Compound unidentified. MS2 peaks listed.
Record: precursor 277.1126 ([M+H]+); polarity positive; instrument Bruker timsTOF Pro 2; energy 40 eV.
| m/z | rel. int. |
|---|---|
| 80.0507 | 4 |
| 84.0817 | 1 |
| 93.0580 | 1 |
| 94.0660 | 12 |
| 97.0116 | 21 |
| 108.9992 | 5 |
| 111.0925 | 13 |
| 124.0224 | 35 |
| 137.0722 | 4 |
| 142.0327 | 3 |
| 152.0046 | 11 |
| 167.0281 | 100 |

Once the [M+H]+ adduct is accounted for, M = 277.1126 - 1.0073 = 276.1053 Da.
Mass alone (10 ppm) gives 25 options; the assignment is C13H16N4OS, error +3.0 ppm, RDBE 8.
Product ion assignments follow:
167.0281 C7H7N2OS+, loss of C6H10N2
152.0046 C6H4N2OS+, loss of C7H13N2
124.0224 C6H6NS+, loss of C7H11N3O
111.0925 C6H11N2+, loss of C7H6N2OS
94.0660 C6H8N+, loss of C7H9N3OS
Best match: CSc1ccc(NC(=O)N2CCC(C#N)CC2)nc1 [C13H16N4OS]
